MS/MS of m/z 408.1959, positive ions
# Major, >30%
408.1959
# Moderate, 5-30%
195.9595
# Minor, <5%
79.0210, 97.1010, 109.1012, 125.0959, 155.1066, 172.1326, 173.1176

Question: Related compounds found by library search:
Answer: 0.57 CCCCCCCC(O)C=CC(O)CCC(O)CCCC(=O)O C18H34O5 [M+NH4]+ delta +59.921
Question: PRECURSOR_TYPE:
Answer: [M+H]+
Question: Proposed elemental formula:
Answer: C18H23F2N7O2
Question: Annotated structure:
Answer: CC1COCCN1c1nc(-c2cnc(N)cc2C(F)F)nc(N2CCOCC2)n1
Question: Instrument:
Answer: Orbitrap ID-X
Question: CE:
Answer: 20% (normalized)
